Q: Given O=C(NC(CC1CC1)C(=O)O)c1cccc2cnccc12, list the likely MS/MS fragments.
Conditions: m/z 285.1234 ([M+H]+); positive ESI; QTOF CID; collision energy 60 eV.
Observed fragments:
Intense (>30%): 129.0577 [C9H7N+]
Moderate (5-30%): 102.0467, 128.0496 [C9H6N+], 173.0715 [C10H9N2O+]
Faint (<5%): 101.0387, 103.0542, 143.0730, 155.0606 [C10H7N2+], 156.0446 [C10H6NO+], 158.0606 [C10H8NO+], 197.0715 [C12H9N2O+]
Collision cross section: 172.1
